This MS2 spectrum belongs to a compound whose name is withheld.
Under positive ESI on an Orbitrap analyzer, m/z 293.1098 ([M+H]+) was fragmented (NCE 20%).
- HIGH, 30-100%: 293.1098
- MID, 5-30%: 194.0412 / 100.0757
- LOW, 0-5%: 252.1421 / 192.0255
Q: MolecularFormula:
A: C15H14F2N2O2
Q: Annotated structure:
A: C1C(O)CCCN1C(=O)c1cnc2c(F)ccc(F)c2c1
